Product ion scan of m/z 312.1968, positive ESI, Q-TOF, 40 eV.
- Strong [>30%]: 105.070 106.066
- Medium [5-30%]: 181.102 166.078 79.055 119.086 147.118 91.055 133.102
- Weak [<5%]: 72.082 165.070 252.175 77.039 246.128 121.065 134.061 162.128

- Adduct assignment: [M+H]+
- Neutral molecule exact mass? 311.1885
- Identify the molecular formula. C20H25NO2
- Which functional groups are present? amide; methoxy; benzene ring
- Can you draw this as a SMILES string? COC(C(=O)NCC(C)(C)c1cccc(C)c1)c1ccccc1
